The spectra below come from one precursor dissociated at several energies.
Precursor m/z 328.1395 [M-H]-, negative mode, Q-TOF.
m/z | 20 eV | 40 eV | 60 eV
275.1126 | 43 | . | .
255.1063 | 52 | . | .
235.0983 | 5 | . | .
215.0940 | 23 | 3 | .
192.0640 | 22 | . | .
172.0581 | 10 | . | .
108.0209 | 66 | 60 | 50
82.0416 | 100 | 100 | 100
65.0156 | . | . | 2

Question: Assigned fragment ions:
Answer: 275.1126 C11H14F3N4O-; 255.1063 C11H13F2N4O-; 215.0940 C11H11N4O-; 192.0640 C8H9F3NO-; 108.0209 C4H2N3O-
Question: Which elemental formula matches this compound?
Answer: C14H18F3N5O
Question: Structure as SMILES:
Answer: N#CCCn1ccc(NC(=O)NC(C2CCCC2)C(F)(F)F)n1
